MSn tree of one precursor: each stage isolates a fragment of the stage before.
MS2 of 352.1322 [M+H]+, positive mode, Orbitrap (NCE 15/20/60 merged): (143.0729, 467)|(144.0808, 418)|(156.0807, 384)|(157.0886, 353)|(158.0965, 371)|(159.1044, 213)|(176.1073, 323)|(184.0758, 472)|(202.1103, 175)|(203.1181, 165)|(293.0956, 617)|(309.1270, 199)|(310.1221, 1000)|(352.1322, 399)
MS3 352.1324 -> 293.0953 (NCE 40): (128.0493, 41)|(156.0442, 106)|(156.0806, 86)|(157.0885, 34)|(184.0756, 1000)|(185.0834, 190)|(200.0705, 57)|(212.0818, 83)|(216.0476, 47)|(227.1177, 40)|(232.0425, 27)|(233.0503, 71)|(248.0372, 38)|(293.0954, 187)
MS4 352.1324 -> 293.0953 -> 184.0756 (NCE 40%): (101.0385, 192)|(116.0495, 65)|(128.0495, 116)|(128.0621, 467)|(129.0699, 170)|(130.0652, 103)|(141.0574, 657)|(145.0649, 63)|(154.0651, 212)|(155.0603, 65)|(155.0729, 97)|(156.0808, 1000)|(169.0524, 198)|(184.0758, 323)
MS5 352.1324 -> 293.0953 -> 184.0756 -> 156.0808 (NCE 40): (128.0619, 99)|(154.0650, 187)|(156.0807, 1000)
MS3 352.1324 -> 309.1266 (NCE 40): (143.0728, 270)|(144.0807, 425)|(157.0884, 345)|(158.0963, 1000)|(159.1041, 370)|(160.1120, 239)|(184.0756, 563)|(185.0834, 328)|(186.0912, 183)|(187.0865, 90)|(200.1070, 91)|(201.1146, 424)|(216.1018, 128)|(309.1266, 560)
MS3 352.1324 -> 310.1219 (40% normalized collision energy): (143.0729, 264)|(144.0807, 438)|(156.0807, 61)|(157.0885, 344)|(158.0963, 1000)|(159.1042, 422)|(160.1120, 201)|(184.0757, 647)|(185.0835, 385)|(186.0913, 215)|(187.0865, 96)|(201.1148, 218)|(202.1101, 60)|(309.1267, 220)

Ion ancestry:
C16H22N3O4S+ -(C2H5NO)-> C14H17N2O3S+ -(C2H7NO2S)-> C12H10NO+ -(CO)-> C11H10N+
C16H22N3O4S+ -(CHNO)-> C15H21N2O3S+
C16H22N3O4S+ -(C2H2O)-> C14H20N3O3S+
FORMULA	C16H21N3O4S
NAME	N-{3-ETHYL-4-[3-(ETHYLSULFAMOYL)-4-METHYLPHENYL]-1,2-OXAZOL-5-YL}ACETAMIDE
SMILES	CCNS(=O)(=O)c1cc(-c2c(CC)noc2NC(C)=O)ccc1C
